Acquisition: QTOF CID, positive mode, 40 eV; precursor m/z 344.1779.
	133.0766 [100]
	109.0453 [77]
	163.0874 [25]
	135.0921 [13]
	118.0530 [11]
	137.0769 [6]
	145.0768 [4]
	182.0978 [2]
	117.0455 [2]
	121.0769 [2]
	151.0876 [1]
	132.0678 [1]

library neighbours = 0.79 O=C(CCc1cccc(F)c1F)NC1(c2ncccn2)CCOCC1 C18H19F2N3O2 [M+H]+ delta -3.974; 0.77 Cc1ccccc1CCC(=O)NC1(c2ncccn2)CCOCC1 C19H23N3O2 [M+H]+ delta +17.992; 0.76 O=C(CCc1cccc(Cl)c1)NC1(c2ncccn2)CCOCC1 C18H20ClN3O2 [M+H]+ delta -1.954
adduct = [M+H]+
formula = C19H22FN3O2
precursor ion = C19H23FN3O2+
name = 3-(2-fluorophenyl)-2-methyl-N-[4-(pyrimidin-2-yl)oxan-4-yl]propanamide
smiles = CC(Cc1ccccc1F)C(=O)NC1(c2ncccn2)CCOCC1
